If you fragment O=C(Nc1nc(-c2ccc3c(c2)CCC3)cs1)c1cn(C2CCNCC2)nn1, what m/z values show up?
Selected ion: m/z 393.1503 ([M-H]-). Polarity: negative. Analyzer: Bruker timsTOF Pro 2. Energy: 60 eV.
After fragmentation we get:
mass,int
65.0144,5
70.9827,6
173.0430,40
198.0372,5
200.0539,43
213.0487,54
214.0574,100
239.0663,12
CCS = 215.9
